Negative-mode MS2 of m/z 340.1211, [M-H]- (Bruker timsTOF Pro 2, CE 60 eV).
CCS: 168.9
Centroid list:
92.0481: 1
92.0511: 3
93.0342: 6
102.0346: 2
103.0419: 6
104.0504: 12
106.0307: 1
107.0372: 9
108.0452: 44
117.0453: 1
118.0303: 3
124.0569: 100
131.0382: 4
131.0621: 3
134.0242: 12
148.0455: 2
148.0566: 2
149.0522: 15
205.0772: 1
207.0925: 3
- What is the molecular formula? C17H16FN5O2
- Top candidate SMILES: CC(=O)Nc1ccccc1OCc1nnnn1-c1cc(C)ccc1F
